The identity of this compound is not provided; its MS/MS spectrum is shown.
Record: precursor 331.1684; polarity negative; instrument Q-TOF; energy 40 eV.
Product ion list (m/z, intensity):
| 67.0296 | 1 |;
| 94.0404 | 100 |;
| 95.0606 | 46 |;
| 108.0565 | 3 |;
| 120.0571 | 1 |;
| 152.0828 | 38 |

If [M-H]- is correct, the neutral compound is 331.1684 + 1.0073 = 332.1757 Da.
formula_candidates=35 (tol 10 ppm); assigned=C16H21FN6O; error=-1.2 ppm; rdbe=9
Observed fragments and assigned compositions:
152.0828 C7H10N3O-, loss of C9H10FN3
95.0606 C5H7N2-, loss of C11H13FN4O
94.0404 C4H4N3-, loss of C12H16FN3O
Structural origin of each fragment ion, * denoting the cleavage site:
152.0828 *N(C)C(=O)c1cc(CC)n[nH]1
95.0606 *c1cc(CC)n[nH]1
94.0404 *N(*)c1ccncn1
Taken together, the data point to CCc1cc(C(=O)N(C)CC2CC(F)CN2c2ccncn2)[nH]n1 (C16H21FN6O).
